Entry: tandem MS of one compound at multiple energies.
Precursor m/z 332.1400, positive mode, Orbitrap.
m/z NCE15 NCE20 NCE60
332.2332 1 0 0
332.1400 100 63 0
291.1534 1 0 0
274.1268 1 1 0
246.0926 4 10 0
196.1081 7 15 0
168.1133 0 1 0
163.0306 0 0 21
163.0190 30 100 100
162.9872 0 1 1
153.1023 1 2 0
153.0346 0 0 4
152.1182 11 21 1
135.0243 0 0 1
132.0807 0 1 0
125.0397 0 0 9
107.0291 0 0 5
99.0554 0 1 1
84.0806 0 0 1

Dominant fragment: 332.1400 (C17H19FN3O3+) at low energy, 163.0190 (C9H4FO2+) at high energy.
Which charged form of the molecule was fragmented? [M+H]+
Which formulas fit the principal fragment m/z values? 246.0926 C14H13FNO2+, 196.1081 C9H14N3O2+, 163.0190 C9H4FO2+, 152.1182 C8H14N3+
Formula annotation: C17H18FN3O3
What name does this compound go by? 1-[1-(7-fluoro-1-benzofuran-4-carbonyl)piperidin-3-yl]imidazolidin-2-one
Report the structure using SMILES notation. c1cc(F)c2occc2c1C(=O)N1CCCC(N2CCNC2=O)C1
